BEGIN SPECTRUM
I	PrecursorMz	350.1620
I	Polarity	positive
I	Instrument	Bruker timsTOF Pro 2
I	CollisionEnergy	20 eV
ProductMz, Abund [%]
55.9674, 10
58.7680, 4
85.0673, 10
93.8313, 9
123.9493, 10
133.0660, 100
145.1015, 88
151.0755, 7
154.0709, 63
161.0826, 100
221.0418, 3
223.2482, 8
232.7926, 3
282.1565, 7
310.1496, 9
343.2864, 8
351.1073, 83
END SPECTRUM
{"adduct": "[M+H]+", "neutral_mass": "349.1539", "formula": "C19H19N5O2", "groups": "amide, benzene ring, pyridine, pyrazole", "smiles": "Cc1cc(C)cc(C(=O)NCC(=O)Nc2cccnc2-n2cccn2)c1", "name": "2-[(3,5-dimethylphenyl)formamido]-N-[2-(1H-pyrazol-1-yl)pyridin-3-yl]acetamide"}
